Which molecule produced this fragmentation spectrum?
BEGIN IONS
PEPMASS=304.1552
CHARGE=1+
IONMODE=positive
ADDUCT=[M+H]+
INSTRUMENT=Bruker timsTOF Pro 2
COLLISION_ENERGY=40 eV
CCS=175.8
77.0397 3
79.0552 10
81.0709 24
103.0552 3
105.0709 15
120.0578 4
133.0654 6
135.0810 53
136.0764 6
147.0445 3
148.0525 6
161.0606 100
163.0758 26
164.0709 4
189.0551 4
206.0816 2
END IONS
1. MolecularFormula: C17H21NO4
2. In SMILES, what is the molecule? COc1ccc2c(CC(=O)NC3CCC(O)CC3)coc2c1
